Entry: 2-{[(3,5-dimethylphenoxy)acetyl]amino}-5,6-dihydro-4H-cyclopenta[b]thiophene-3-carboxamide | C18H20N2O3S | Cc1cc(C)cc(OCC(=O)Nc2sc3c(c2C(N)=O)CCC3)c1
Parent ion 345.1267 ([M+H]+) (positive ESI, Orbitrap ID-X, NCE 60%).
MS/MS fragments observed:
dominant, 30-100%: 178.032 [C9H8NOS+]; 196.043 [C9H10NO2S+]
intermediate, 5-30%: 122.006 [C6H4NS+]
minor, 0-5%: 150.037 [C8H8NS+]; 135.080 [C9H11O+]; 123.026 [C7H7S+]; 166.032 [C8H8NOS+]
